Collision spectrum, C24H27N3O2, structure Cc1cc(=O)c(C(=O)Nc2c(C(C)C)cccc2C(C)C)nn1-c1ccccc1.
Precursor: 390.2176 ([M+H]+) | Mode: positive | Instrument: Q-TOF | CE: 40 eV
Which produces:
348.1713 3 C21H22N3O2+
330.1609 3 C21H20N3O+
288.1137 3 C18H14N3O+
213.0671 9 C12H9N2O2+
187.0876 5 C11H11N2O+
186.1285 100 C13H16N+
185.0721 43 C11H9N2O+
171.1052 5 C12H13N+
170.0970 3 C12H12N+
144.0816 23 C10H10N+
142.0535 3 C9H6N2+
